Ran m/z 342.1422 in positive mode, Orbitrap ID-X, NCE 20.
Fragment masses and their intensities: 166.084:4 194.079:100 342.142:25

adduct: [M+H]+
formula: C16H18F3N3O2
fragments: 194.079 C8H11F3NO+; 166.084 C7H11F3N+
groups: amide, lactam, tertiary amine, benzene ring, piperidine, trifluoromethyl
smiles: C(=O)(C1CCN(CC(F)(F)F)CC1)N1CC(=O)Nc2ccccc21
